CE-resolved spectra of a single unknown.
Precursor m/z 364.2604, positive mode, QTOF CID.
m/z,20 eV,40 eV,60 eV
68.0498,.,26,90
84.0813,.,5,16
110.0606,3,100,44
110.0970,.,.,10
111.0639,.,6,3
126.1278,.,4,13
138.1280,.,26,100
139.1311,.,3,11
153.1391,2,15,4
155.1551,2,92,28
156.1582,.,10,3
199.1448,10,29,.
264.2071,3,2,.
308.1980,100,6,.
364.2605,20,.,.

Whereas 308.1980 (C16H26N3O3+) is the most intense fragment under gentle conditions, 138.1280 (C9H16N+) prevails under harsh ones.
Which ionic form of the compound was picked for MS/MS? [M+H]+. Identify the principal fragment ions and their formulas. 308.1980 C16H26N3O3+, 199.1448 C10H19N2O2+, 155.1551 C9H19N2+, 153.1391 C9H17N2+, 138.1280 C9H16N+, 126.1278 C8H16N+, 110.0606 C6H8NO+, 84.0813 C5H10N+. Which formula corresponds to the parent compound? C20H33N3O3. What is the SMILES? Cc1noc(C)c1CN1CCCCC1C1CCCN1C(=O)OC(C)(C)C.
